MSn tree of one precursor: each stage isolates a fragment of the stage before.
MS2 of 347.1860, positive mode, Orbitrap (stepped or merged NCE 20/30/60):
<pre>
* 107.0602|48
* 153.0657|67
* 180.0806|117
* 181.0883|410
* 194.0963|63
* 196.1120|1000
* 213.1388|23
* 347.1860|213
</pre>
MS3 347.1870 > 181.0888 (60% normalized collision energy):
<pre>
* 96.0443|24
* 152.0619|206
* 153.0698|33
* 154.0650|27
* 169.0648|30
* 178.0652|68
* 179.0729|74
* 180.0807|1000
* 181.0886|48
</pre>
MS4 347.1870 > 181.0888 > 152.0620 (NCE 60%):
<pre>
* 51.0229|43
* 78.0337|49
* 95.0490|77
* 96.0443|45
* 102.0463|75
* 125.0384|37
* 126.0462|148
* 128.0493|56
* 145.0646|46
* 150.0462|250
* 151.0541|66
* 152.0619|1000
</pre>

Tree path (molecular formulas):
C21H23N4O+ -(C8H12N3O)-> C13H11N+ -(CH3N)-> C12H8+
1. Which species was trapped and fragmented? [M+H]+
2. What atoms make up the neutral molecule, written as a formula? C21H22N4O
3. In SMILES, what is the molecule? Cc1ccc(CC(NC(=O)c2n[nH]c3c2CCC3)c2ccccn2)cc1
